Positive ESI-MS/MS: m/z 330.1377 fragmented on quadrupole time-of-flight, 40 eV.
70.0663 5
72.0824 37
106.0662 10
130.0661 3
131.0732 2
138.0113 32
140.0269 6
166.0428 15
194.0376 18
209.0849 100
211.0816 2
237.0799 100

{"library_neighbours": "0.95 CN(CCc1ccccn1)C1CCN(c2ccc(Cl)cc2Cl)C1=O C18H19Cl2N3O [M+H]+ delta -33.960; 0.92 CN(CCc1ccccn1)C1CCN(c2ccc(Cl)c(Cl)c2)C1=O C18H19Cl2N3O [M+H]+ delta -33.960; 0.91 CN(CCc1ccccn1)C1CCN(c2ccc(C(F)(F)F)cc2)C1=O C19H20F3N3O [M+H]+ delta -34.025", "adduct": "[M+H]+", "formula": "C18H20ClN3O", "smiles": "CN(CCc1ccncc1)C1CCN(c2ccccc2Cl)C1=O"}
